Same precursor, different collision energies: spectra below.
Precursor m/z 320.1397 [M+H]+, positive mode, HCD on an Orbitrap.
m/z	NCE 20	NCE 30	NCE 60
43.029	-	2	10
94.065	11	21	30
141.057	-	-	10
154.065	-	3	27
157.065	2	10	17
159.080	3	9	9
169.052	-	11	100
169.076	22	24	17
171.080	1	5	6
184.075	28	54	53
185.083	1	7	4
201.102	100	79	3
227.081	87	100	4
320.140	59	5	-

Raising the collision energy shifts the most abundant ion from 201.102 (C12H13N2O+) to 169.052 (C11H7NO+).
Q: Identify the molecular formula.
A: C19H17N3O2
Q: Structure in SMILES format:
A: COc1ccc2ccccc2c1C=NNC(=O)Nc1ccccc1
